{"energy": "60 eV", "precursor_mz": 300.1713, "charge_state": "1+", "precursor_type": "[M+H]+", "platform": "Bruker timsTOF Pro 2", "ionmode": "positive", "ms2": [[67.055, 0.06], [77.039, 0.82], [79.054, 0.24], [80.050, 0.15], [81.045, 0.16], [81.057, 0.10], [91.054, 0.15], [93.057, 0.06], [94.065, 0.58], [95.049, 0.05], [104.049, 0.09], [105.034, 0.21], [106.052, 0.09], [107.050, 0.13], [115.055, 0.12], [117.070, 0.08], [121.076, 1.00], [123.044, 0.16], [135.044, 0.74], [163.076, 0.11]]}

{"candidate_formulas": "C11H27Cl2N5 (-1.1 ppm), C8H23FN7O2P (+1.8 ppm), C17H21N3O2 (+2.2 ppm), C16H26ClNO2 (-4.0 ppm), C13H27ClFNO3 (-7.8 ppm); 22 CHNOPSFCl formulas within 10 ppm", "formula": "C17H21N3O2", "diagnostic_ions": "91.054 = benzyl/tropylium; 77.039 = phenyl", "smiles": "c1cc(CNC2CCCc3cn[nH]c32)c2c(c1)OCCCO2", "name": "N-[(3,4-dihydro-2H-1,5-benzodioxepin-6-yl)methyl]-4,5,6,7-tetrahydro-1H-indazol-7-amine"}
